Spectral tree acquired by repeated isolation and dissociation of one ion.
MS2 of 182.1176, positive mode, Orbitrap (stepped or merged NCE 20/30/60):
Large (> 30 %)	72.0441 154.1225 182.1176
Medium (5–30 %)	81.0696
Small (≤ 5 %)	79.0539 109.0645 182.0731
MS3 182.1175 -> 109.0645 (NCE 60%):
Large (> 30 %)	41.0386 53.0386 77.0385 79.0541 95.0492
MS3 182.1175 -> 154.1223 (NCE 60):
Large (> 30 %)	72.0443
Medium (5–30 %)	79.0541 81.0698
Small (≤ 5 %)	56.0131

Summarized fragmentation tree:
C10H16NO2+ -(C3H7NO)-> C7H9O+
C10H16NO2+ -(CO)-> C9H16NO+
adduct	[M+H-H2O]+
formula	C10H17NO3
smiles	C1(C(=O)N(C)C)CCC(C(=O)O)CC1
